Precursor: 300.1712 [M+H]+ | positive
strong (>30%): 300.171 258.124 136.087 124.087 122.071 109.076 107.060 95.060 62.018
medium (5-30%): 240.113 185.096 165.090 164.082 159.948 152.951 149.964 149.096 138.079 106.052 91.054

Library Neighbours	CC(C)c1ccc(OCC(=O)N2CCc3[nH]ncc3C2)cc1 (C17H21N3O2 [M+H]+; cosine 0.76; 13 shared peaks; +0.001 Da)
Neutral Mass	299.1634
Candidate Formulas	C12H24F3N3S (-1.3 ppm), C17H21N3O2 (+1.8 ppm), C9H25N5O4S (+4.0 ppm); 12 CHNOPSFCl formulas within 5 ppm
Formula	C17H21N3O2
Precursor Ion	C17H22N3O2+
Rdbe	9
Smiles	c1ccc(C(C)C)c(OCC(=O)N2CCc3[nH]ncc3C2)c1
Instrument	Orbitrap ID-X
Collision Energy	30% (normalized)
